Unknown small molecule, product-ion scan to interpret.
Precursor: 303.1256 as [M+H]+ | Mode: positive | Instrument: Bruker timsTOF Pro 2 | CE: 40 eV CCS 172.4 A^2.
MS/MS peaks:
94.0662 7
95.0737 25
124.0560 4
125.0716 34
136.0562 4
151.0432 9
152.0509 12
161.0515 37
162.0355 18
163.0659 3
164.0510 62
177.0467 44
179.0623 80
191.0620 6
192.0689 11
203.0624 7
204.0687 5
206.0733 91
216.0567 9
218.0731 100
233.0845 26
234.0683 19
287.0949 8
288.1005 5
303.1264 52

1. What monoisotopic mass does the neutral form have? 302.1179
2. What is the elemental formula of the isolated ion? C15H16FN4O2+
3. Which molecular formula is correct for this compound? C15H15FN4O2
4. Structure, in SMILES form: Cc1cc2c(=O)n(Cc3noc(C(C)C)n3)cnc2cc1F
